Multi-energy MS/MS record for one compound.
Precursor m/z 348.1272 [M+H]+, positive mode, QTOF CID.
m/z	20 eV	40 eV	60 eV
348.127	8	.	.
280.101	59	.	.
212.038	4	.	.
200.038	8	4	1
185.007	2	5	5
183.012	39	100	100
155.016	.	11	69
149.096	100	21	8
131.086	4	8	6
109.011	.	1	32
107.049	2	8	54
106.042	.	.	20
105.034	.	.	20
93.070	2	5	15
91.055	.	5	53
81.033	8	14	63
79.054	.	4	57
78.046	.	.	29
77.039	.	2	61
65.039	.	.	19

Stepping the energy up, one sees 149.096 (C10H13O+) lose its lead to 183.012 (C8H7O3S+).
1. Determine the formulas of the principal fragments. 280.101 C14H18NO3S+; 183.012 C8H7O3S+; 155.016 C7H7O2S+; 149.096 C10H13O+; 109.011 C6H5S+; 107.049 C7H7O+; 106.042 C7H6O+; 105.034 C7H5O+
2. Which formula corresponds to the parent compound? C18H21NO4S
3. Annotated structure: CC1CCN(C(=O)c2cccc(S(C)(=O)=O)c2)C(c2ccco2)C1
